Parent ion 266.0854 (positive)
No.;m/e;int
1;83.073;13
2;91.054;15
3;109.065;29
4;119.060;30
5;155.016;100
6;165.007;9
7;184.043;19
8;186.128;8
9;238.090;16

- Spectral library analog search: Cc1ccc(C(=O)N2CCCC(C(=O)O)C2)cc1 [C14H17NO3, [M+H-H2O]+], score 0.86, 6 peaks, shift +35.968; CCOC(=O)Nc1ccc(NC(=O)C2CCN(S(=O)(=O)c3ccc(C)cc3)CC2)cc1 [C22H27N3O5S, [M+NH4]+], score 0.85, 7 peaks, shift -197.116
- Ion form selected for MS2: [M+H-H2O]+
- Candidate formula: C13H17NO4S
- What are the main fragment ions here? 238.090 C12H16NO2S+; 184.043 C8H10NO2S+; 155.016 C7H7O2S+; 91.054 C7H7+; 83.073 C5H9N+
- Structure, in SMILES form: Cc1ccc(S(=O)(=O)N2CCCC(C(=O)O)C2)cc1
- Instrument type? Orbitrap ID-X
- Collision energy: 30% (normalized)
